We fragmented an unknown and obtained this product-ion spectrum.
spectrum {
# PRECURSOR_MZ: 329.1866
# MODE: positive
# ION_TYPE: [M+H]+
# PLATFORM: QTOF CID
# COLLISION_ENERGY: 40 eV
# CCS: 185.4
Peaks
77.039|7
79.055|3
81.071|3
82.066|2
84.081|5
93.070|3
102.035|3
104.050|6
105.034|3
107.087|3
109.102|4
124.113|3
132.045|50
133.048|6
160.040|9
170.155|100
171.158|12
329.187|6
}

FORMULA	C19H24N2O3
SMILES	N1(C(=O)Cc2noc3ccccc23)CCC(C2CCOCC2)CC1
NAME	2-(1,2-benzoxazol-3-yl)-1-[4-(oxan-4-yl)piperidin-1-yl]ethan-1-one
